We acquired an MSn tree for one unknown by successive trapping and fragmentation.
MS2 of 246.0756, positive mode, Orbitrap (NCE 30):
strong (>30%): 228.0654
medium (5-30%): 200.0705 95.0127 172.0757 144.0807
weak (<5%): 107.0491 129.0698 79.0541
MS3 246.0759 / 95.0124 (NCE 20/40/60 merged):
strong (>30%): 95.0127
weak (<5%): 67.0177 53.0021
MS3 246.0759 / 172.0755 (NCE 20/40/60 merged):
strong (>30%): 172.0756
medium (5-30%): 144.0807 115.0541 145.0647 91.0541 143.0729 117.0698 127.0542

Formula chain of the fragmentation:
C13H12NO4+, minus C8H9NO2 gives C5H3O2+
C13H12NO4+, minus C2H2O3 gives C11H10NO+
Adduct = [M+H]+
Formula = C13H11NO4
Smiles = Cc1ccc(C(=O)O)cc1NC(=O)c1ccco1
